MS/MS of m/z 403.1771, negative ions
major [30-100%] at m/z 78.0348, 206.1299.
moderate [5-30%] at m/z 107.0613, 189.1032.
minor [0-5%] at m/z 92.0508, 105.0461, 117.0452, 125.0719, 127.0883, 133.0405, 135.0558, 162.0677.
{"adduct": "[M+HCOO]-", "formula": "C19H23FN4O2", "groups": "amide; urea; benzene ring; pyridine; aryl fluoride", "smiles": "CCCC(NC(=O)NCc1ccc(F)cc1)C(=O)NCc1cccnc1", "name": "2-({[(4-fluorophenyl)methyl]carbamoyl}amino)-N-[(pyridin-3-yl)methyl]pentanamide", "instrument": "Bruker timsTOF Pro 2", "collision_energy": "60 eV", "ccs": "271.7"}
